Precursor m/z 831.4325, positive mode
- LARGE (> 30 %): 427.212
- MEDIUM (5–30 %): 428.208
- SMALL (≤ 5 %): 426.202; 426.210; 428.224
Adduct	[2M+Na]+
Formula	C24H28N4O2
Instrument	Bruker timsTOF Pro 2
Collision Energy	20 eV
Ccs	284.1
